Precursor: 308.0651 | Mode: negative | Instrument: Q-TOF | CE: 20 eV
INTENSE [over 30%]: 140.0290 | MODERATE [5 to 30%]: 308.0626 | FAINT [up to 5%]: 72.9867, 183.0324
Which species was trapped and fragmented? [M-H]-. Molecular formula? C12H15N5OS2. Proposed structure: Cc1csc(CCNC(=O)Nc2nnc(C3CC3)s2)n1.
